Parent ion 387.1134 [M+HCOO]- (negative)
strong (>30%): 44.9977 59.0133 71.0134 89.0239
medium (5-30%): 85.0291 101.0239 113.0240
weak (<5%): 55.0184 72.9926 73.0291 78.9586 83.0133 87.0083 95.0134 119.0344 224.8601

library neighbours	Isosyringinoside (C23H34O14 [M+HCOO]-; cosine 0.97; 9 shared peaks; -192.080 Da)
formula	C12H22O11
precursor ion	C13H23O13-
np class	Carbohydrates / Saccharides
smiles	OCC1OC(OC2OC(CO)C(O)C(O)C2O)C(O)C(O)C1O
name	trehalose
instrument	Orbitrap ID-X
collision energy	NCE 60
